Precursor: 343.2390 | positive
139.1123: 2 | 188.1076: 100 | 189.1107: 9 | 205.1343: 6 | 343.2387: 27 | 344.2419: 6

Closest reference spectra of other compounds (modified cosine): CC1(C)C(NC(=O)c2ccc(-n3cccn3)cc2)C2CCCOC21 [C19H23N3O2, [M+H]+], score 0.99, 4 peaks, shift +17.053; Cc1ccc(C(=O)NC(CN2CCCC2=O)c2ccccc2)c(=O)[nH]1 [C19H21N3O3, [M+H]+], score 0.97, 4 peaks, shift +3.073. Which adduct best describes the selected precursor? [M+H]+. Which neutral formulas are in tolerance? C16H33F3N2S (+0.2 ppm), C14H30N8S (+0.9 ppm), C21H30N2O2 (+2.9 ppm), C14H27FN8O (+7.4 ppm), C16H28F2N6 (-7.7 ppm); 20 CHNOPSFCl formulas within 10 ppm. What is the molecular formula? C21H30N2O2. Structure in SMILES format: O=C1CCCN1Cc1ccc(CNC2CCOCC23CCCC3)cc1. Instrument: Bruker timsTOF Pro 2. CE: 20 eV.
